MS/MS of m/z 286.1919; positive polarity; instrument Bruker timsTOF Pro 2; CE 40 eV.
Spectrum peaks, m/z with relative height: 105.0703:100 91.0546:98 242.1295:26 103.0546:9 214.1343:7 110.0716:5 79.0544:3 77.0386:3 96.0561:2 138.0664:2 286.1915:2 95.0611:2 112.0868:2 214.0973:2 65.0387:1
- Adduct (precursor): [M+H]+
- Monoisotopic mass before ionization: 285.1841
- Which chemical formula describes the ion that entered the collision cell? C17H24N3O+
- What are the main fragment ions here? 242.1295 C14H16N3O+, 214.1343 C13H16N3+, 110.0716 C5H8N3+
- What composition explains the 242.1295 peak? C14H16N3O+
- Precursor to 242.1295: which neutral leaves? C3H8
- Which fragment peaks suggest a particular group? 77.0386 = phenyl
- Best-fit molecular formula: C17H23N3O
- Number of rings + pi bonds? 8
- Does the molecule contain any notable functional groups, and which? amide; benzene ring; pyrazole
- Structure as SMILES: N(C(=O)C(CC)(CC)c1ccccc1)c1cnn(CC)c1
